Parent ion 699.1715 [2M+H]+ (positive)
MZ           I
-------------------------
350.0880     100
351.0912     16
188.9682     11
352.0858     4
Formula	C17H19NO3S2
Fragments	350.0880 C17H20NO3S2+; 188.9682 C6H5O3S2+
Smiles	CS(=O)(=O)c1cc(C(=O)NCCC2CCc3ccccc32)cs1
Instrument	Bruker timsTOF Pro 2
Collision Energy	40 eV
Ccs	247.1
